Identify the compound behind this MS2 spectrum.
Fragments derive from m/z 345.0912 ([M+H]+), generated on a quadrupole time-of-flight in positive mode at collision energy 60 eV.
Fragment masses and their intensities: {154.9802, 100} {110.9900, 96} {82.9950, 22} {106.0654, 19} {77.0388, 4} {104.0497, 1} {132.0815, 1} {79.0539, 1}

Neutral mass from [M+H]+: 345.0912 - 1.0073 = 344.0839 Da.
Elemental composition C17H16N2O4S (+2.5 ppm, RDBE 11), picked from 103 formulas within 10 ppm.
Explained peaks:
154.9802 C6H3O3S+, loss of C11H14N2O
110.9900 C5H3OS+, loss of C12H14N2O3
106.0654 C7H8N+, loss of C10H9NO4S
82.9950 C4H3S+, loss of C13H14N2O4
77.0388 C6H5+, loss of C11H12N2O4S; phenyl
The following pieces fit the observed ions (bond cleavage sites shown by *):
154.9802 *C(=O)c1ccc(C(=O)O)s1
106.0654 *CN(*)c1ccccc1
82.9950 *c1ccc(*)s1
77.0388 *c1ccccc1
ID: CN(C(=O)c1ccc(C(=O)O)s1)C1CCN(c2ccccc2)C1=O  FORMULA: C17H16N2O4S
